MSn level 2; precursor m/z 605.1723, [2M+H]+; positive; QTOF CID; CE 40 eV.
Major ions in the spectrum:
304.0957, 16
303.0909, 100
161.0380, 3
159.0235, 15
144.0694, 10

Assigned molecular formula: C14H14N4O2S. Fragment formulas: 303.0909 C14H15N4O2S+, 144.0694 C9H8N2+. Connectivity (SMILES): Cc1n[nH]c(C)c1S(=O)(=O)N1CCc2ccc(C#N)cc21.
